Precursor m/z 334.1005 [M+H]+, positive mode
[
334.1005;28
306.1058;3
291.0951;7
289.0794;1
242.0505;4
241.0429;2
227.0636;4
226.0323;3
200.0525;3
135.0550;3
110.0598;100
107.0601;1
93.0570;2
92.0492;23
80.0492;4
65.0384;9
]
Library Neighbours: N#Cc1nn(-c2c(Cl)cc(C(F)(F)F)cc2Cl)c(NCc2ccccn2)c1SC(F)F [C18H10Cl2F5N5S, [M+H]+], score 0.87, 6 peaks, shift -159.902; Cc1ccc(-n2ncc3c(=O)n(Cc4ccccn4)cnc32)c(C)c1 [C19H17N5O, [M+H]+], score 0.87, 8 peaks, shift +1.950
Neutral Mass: 333.0936
Candidate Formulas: C12H25Cl2NO3S (0.0 ppm), C17H17FNO3P (+0.6 ppm), C19H15N3OS (-1.1 ppm), C13H18Cl2FN5 (+2.7 ppm), C16H16FN3O2S (-4.5 ppm); 37 CHNOPSFCl formulas within 5 ppm
Formula: C19H15N3OS
Fragments: 242.0505 C13H10N2OS+, 92.0492 C6H6N+, 80.0492 C5H6N+
Name: 7-(4-METHYLPHENYL)-3-[(PYRIDIN-2-YL)METHYL]-3H,4H-THIENO[3,2-D]PYRIMIDIN-4-ONE
Smiles: Cc1ccc(-c2csc3c(=O)n(Cc4ccccn4)cnc23)cc1
Instrument: Orbitrap ID-X
Collision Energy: NCE 45%
